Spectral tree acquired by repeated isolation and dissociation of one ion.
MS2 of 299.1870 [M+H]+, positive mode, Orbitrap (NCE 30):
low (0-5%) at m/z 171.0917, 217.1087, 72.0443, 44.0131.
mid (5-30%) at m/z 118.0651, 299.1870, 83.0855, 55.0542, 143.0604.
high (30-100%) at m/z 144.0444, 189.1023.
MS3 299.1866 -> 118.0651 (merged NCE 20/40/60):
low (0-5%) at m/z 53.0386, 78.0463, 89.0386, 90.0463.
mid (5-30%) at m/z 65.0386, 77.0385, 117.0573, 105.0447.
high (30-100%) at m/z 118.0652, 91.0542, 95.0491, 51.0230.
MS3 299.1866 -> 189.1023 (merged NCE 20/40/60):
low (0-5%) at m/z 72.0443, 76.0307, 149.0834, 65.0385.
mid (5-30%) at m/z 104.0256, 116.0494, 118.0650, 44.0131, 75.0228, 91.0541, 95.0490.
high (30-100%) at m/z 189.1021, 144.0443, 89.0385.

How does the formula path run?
C17H23N4O+ -(C9H15N3O)-> C8H8N+
Formula: C17H22N4O
Smiles: CCN(C(=O)c1ccc(-n2ccnn2)cc1)C1CCCCC1
